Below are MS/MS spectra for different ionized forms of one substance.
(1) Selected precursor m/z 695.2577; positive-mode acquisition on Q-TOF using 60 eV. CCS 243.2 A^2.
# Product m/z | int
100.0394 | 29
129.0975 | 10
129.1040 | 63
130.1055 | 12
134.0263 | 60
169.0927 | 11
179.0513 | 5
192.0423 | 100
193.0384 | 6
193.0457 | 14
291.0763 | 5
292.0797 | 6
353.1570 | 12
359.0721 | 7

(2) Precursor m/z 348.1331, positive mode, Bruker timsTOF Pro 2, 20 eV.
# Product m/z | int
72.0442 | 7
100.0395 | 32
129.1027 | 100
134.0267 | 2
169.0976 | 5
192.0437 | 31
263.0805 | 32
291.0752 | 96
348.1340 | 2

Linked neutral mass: 347.1252 from 695.2577 as [2M+H]+, 347.1258 from 348.1331 as [M+H]+
Question: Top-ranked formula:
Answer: C15H17F4N3O2
Question: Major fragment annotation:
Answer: from the [2M+H]+ precursor, 192.0423 C8H6F4N+, 129.1040 C6H13N2O+, 100.0394 C4H6NO2+
Question: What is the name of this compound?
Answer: N-[(cyclopropylcarbamoyl)methyl]-2-{[4-fluoro-3-(trifluoromethyl)phenyl]amino}-N-methylacetamide
Question: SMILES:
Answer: CN(CC(=O)NC1CC1)C(=O)CNc1ccc(F)c(C(F)(F)F)c1
